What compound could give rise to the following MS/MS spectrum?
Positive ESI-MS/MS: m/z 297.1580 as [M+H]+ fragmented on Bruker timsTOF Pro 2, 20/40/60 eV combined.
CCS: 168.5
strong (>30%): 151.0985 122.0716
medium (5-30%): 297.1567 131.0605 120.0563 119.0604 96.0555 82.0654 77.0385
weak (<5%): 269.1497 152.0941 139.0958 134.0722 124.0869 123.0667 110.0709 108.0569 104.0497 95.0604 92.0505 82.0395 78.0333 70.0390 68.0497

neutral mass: 296.1498
precursor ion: C14H17N8+
fragments: 151.0985 C7H11N4+, 122.0716 C6H8N3+, 120.0563 C6H6N3+, 96.0555 C4H6N3+, 77.0385 C6H5+
diagnostic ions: 77.0385 = phenyl
formula: C14H16N8
rdbe: 11
groups: secondary amine; benzene ring
smiles: c1ccc(-n2nnnc2CNC2CCc3ncnn3C2)cc1
